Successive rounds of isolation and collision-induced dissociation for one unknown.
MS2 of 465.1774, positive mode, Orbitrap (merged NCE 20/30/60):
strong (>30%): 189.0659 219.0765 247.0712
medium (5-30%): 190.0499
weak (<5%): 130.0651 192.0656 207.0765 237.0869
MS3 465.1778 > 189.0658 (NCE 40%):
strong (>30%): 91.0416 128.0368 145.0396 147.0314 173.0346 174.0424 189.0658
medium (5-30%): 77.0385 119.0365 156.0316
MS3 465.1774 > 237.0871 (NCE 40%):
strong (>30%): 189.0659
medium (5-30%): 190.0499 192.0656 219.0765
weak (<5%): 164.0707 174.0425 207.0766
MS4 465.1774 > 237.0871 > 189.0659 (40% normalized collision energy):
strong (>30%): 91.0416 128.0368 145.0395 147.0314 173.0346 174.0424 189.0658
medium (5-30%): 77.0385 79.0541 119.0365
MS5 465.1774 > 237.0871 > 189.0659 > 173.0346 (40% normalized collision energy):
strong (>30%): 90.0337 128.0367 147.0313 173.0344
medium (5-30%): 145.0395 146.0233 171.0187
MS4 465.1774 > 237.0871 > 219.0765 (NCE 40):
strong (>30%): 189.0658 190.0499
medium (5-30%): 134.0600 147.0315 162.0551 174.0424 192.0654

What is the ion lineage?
C24H25N4O6+ -(C14H16N2O4)-> C10H9N2O2+
- Which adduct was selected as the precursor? [M+H]+
- Elemental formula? C24H24N4O6
- Inferred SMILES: COC(=O)C(Cc1c[nH]c2ccccc12)NC(=O)Cn1cnc2cc(OC)c(OC)cc2c1=O
